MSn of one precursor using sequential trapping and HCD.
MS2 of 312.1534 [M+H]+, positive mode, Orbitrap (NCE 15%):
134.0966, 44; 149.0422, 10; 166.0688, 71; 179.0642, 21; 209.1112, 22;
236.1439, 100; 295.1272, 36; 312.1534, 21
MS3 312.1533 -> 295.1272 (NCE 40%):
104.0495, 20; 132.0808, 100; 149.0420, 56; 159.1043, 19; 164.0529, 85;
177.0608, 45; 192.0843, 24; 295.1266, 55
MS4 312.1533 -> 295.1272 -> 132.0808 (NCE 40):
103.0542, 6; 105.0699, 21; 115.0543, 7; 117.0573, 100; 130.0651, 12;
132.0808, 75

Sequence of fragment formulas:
C18H22N3S+ -(H3N)-> C18H19N2S+ -(C9H9NS)-> C9H10N+
FORMULA: C18H21N3S
SMILES: CCC1(c2ccccc2)NC(=S)N(c2ccc(C)c(C)c2)N1
